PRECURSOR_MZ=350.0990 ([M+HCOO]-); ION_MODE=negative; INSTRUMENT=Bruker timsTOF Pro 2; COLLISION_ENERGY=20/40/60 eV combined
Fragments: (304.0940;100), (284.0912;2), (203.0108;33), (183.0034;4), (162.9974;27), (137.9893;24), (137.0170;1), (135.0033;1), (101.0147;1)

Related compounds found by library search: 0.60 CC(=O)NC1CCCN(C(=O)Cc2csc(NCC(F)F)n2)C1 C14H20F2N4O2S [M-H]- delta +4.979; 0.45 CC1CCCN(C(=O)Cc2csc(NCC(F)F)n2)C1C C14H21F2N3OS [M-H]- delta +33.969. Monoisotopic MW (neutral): 305.1010. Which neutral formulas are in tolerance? C12H17F2N3O2S (-0.5 ppm), C14H18ClF2NO2 (+4.5 ppm), C18H15N3S (+7.0 ppm), C9H16ClF4N5 (-7.3 ppm), C16H17FNO2P (+8.9 ppm); 43 CHNOPSFCl formulas within 10 ppm. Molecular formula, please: C12H17F2N3O2S. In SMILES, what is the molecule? O=C(Cc1csc(NCC(F)F)n1)N1CCCC(O)C1.
